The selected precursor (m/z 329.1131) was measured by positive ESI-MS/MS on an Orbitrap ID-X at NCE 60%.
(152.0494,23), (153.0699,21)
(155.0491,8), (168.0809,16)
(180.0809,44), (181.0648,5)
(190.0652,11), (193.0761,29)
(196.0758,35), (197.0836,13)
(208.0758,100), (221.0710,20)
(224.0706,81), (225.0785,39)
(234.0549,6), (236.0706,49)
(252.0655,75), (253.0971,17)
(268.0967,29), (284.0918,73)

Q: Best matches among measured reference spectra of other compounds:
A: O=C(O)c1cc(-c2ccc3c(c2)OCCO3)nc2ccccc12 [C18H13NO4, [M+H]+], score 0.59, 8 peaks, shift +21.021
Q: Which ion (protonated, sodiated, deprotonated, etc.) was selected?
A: [M+H-H2O]+
Q: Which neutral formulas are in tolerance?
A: C17H18N2O6 (-0.3 ppm), C8H20F2N8OS2 (-1.6 ppm), C12H18F4N2O5 (+3.5 ppm), C18H19FN2O2S (+3.6 ppm), C10H15F5N6O2 (-3.7 ppm); 44 CHNOPSFCl formulas within 5 ppm
Q: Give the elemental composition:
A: C17H18N2O6
Q: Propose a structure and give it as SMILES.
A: COC(=O)C1=C(C)NC(C)=C(C(=O)OC)C1c1ccccc1[N+](=O)[O-]
Q: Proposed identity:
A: nifedipine
